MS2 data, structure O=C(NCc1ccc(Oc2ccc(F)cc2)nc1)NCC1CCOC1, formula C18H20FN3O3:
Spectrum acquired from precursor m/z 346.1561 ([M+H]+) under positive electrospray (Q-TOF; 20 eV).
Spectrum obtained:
102.092 [24%]
190.067 [5%]
202.067 [59%]
245.073 [49%]
346.157 [100%]
Collision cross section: 180.7
